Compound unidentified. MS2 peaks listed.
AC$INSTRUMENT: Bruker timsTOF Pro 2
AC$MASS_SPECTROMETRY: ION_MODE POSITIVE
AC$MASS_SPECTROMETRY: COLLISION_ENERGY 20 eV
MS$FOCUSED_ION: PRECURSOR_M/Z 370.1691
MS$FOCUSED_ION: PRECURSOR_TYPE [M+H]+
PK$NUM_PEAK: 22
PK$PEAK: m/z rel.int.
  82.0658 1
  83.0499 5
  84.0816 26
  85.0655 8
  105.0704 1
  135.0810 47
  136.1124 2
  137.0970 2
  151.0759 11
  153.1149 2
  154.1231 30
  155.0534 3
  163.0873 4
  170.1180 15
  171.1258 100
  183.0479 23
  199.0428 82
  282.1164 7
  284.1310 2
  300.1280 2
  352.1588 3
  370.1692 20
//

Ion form [M+H]+; neutral M computed as 370.1691 - 1.0073 = 369.1618.
59 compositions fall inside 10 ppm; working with C18H27NO5S (+2.2 ppm; RDBE 6).
Fragment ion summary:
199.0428 C9H11O3S+, loss of C9H17NO2
171.1258 C9H17NO2+, loss of C9H11O3S
154.1231 C9H16NO+, loss of C9H12O4S
135.0810 C9H11O+, loss of C9H17NO4S
84.0816 C5H10N+, loss of C13H18O5S
Verdict: COc1cc(C)c(S(=O)(=O)N2CC(C)(C)OC3(CCOC3)C2)c(C)c1 (formula C18H27NO5S).
